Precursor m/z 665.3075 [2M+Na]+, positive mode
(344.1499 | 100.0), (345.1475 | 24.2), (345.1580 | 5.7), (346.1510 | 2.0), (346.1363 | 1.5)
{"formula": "C18H19N5O", "instrument": "Bruker timsTOF Pro 2", "collision_energy": "20 eV", "ccs": "270.1"}
